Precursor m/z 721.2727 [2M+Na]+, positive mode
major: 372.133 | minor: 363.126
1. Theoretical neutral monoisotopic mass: 349.1426
2. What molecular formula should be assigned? C20H19N3O3
3. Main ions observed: 372.133 C20H19N3NaO3+
4. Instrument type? Bruker timsTOF Pro 2
5. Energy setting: stepped 20/40/60 eV
6. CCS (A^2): 257.4
